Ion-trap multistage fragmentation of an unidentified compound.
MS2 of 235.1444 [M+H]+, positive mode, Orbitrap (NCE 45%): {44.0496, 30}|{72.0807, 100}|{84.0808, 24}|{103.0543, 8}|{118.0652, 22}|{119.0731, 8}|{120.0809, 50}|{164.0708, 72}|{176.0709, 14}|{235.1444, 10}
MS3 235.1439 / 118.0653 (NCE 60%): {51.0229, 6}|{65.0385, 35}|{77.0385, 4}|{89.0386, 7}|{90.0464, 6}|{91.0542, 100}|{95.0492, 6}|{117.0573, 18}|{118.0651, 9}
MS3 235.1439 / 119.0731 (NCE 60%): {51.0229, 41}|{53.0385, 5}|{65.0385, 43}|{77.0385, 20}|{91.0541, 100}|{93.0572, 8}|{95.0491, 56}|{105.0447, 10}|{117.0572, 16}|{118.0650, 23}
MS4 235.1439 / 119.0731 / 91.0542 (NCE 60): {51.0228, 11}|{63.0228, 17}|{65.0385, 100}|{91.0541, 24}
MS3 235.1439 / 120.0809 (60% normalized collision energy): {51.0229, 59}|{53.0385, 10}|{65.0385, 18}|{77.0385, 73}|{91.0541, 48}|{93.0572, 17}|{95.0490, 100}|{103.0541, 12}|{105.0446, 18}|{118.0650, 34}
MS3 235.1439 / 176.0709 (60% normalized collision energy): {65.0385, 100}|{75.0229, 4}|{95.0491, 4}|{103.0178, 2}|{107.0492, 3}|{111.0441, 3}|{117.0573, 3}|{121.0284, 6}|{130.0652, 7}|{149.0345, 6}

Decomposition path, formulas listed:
C13H19N2O2+, minus C5H11NO2 gives C8H8N+
C13H19N2O2+, minus C5H10NO2 gives C8H9N+, minus CH2N gives C7H7+
C13H19N2O2+, minus C5H9NO2 gives C8H10N+
C13H19N2O2+, minus C3H9N gives C10H10NO2+
formula: C13H18N2O2
smiles: C1CN(c2ccc(C(=O)O)cc2)CCN1CC
name: 4-(4-ETHYLPIPERAZIN-1-YL)BENZOIC ACID
